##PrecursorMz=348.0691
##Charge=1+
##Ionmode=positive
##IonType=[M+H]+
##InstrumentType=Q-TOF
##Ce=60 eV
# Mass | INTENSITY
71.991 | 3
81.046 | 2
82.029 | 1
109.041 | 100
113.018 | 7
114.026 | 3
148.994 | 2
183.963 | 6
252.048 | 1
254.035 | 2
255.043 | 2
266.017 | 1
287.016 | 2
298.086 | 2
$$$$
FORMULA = C15H14ClN5OS
SMILES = Cn1ccnc1Sc1ccc(Cl)cc1NC(=O)c1ccnn1C
